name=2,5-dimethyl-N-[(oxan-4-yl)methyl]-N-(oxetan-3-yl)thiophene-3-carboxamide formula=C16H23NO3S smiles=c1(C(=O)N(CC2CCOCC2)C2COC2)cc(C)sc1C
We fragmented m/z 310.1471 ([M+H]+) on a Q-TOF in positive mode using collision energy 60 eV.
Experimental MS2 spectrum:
large, above 30% of base peak: 139.0217 [C7H7OS+] 111.0269 [C6H7S+] | medium, 5-30%: 77.0392 78.0468 67.0549 [C5H7+] 138.0376 [C7H8NS+] 70.9954 79.0548 [C6H7+] 85.0113 | small, below 5%: 81.0708 [C6H9+] 91.0551 125.0428
Collision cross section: 172.9
